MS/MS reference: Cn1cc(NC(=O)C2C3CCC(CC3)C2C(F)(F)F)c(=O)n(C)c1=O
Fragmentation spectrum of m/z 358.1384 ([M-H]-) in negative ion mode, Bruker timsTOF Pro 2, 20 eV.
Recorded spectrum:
mz <- c(241.0984, 261.1062, 270.1262, 283.0971, 298.1202, 318.1262, 338.1330, 358.1390)
intensity <- c(3.1, 2.6, 14.4, 2.2, 45.0, 17.6, 53.1, 100.0)
assignment <- c(NA, NA, NA, NA, "C16H16N3O3-", "C16H17FN3O3-", "C16H18F2N3O3-", "C16H19F3N3O3-")
Ion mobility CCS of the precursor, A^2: 182.8
